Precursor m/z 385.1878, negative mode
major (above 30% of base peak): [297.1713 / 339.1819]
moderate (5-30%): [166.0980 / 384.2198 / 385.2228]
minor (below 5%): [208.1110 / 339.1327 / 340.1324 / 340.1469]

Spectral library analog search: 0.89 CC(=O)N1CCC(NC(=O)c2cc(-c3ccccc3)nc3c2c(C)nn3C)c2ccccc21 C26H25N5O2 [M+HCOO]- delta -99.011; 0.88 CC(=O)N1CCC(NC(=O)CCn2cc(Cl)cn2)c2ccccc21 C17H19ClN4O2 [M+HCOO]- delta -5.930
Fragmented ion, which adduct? [M+HCOO]-
Mass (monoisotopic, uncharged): 340.1899
Based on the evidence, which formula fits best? C19H24N4O2
Write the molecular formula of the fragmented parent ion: C20H25N4O4-
Formula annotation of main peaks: 339.1819 C19H23N4O2-; 297.1713 C17H21N4O-; 166.0980 C8H12N3O-
Candidate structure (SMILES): CC(=O)N1CCC(NC(=O)CCc2cn(C)nc2C)c2ccccc21
Which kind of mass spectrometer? Bruker timsTOF Pro 2
Energy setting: 20 eV
Collision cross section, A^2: 190.1
